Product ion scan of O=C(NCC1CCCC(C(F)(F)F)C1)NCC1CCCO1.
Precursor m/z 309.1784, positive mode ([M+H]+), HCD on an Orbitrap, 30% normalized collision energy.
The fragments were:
m/z          height
43.018       2
57.070       3
67.054       6
84.080       3
85.064       35
102.091      100
182.115      2
